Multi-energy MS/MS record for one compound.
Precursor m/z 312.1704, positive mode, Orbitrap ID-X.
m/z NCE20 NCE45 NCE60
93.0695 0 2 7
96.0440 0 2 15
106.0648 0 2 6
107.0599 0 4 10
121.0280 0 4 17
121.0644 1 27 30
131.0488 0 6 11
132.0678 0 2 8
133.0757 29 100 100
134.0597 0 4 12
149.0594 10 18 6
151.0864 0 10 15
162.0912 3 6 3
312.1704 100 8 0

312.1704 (C18H22N3O2+) dominates at low energy and 133.0757 (C8H9N2+) at high energy.
Q: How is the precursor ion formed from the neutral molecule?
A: [M+H]+
Q: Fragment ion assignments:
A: 149.0594 C9H9O2+; 134.0597 C8H8NO+; 133.0757 C8H9N2+; 131.0488 C9H7O+; 121.0644 C8H9O+; 121.0280 C7H5O2+; 107.0599 C6H7N2+; 96.0440 C5H6NO+
Q: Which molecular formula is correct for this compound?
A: C18H21N3O2
Q: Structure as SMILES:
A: CCOc1ccccc1C(=O)N(C)C1CN(c2ccccn2)C1
